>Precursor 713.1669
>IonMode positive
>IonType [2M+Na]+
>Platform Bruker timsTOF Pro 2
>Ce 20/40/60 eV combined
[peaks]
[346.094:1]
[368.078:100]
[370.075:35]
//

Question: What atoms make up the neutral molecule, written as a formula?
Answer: C17H16ClN3O3
